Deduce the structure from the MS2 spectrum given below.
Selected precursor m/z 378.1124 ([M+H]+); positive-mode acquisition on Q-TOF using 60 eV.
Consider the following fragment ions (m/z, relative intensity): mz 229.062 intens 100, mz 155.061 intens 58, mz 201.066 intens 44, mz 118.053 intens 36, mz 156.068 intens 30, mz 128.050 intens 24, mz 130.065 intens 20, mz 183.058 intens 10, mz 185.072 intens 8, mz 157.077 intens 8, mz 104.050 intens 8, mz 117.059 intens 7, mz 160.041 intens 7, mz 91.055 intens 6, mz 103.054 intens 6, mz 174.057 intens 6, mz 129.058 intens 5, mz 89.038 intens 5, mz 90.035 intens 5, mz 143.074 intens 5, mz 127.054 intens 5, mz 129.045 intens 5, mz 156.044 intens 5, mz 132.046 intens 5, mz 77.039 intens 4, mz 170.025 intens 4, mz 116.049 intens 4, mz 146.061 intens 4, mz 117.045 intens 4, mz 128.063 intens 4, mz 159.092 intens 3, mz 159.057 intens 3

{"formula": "C17H19N3O5S", "smiles": "Cc1c(C(=O)O)cnn1-c1ccc(C(=O)N(C)C2CCS(=O)(=O)C2)cc1"}
